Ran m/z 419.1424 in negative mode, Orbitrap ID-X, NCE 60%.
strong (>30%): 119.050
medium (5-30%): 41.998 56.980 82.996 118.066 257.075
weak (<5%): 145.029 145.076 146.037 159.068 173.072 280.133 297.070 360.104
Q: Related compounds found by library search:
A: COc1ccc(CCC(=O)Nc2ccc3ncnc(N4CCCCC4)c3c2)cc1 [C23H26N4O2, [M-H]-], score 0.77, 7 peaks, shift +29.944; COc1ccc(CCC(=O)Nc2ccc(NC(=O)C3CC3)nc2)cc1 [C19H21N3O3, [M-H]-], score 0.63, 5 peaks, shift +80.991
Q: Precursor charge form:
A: [M-H]-
Q: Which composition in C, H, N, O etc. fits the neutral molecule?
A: C24H24N2O3S
Q: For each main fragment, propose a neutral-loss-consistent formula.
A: 257.075 C14H13N2OS-, 119.050 C8H7O-, 82.996 C4H3S-
Q: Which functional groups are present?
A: amide, methoxy, benzene ring, thiophene
Q: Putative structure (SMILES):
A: c1ccc(C(=O)N2CCc3ccc(NC(=O)CCc4ccc(OC)cc4)cc3C2)s1
